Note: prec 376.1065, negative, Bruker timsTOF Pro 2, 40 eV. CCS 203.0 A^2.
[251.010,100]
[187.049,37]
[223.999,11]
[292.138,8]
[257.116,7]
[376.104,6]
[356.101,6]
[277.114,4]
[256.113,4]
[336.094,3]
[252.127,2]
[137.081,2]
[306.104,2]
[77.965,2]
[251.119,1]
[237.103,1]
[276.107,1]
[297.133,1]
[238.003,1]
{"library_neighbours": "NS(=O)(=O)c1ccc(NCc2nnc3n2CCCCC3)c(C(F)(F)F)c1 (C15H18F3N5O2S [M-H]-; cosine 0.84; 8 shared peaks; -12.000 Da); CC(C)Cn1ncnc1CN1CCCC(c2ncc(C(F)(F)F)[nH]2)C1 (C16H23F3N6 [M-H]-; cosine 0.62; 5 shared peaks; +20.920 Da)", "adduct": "[M-H]-", "candidate_formulas": "C16H16FN5O5 (+0.6 ppm), C14H18F3N5O2S (+1.2 ppm), C11H19F4N5O3S (-1.8 ppm), C15H21ClFN3O5 (-4.2 ppm), C13H16N9O3P (+6.4 ppm); 118 CHNOPSFCl formulas within 10 ppm", "formula": "C14H18F3N5O2S", "smiles": "CC(C)c1nnc(CNc2ccc(S(N)(=O)=O)cc2C(F)(F)F)n1C"}
